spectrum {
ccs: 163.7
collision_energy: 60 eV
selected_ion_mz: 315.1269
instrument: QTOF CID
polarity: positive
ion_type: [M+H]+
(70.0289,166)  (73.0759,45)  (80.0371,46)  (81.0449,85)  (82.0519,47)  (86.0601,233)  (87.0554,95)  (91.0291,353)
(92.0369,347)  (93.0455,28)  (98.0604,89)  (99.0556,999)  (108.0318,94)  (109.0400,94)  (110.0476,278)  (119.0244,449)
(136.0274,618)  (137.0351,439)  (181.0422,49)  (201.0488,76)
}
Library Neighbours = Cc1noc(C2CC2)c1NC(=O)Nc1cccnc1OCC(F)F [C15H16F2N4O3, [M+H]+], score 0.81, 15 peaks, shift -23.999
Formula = C13H16F2N4O3
Fragments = 137.0351 C6H5N2O2+, 119.0244 C6H3N2O+, 99.0556 C4H7N2O+
Smiles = O=C1CCN(C(=O)Nc2cccnc2OCC(F)F)CCN1
